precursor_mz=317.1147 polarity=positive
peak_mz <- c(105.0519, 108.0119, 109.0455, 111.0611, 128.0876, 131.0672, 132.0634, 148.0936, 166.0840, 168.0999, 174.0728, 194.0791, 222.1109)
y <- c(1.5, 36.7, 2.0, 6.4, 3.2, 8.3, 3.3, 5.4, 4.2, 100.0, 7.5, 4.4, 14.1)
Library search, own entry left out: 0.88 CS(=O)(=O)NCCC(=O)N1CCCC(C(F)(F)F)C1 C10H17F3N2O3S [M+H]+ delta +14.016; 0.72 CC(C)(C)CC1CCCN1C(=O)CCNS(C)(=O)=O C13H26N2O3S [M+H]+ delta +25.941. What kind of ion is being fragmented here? [M+H]+. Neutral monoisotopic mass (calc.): 316.1068. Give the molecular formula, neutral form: C11H19F3N2O3S. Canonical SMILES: CC1C(C(F)(F)F)CCCN1C(=O)CCNS(C)(=O)=O. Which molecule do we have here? N-{3-[2-methyl-3-(trifluoromethyl)piperidin-1-yl]-3-oxopropyl}methanesulfonamide. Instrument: Bruker timsTOF Pro 2. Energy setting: 40 eV. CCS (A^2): 165.7.
